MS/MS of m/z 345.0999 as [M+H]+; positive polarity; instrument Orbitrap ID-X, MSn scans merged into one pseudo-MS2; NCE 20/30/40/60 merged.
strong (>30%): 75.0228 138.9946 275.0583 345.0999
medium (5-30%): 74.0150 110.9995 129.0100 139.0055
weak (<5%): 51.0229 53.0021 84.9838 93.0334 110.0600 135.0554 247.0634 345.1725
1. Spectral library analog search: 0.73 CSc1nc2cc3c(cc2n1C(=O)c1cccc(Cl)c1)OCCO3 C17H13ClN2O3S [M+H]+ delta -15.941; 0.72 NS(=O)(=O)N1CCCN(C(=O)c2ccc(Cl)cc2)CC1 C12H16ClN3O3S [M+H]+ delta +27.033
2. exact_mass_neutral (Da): 344.0928
3. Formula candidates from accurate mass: C18H17ClN2O3 (-0.4 ppm), C14H18FN2O5P (-3.2 ppm), C18H20Cl2F2 (+4.7 ppm); 44 CHNOPSFCl formulas within 5 ppm
4. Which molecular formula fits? C18H17ClN2O3
5. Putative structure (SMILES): CC1(C)COc2cc(NC(=O)c3cccc(Cl)c3)ccc2NC1=O
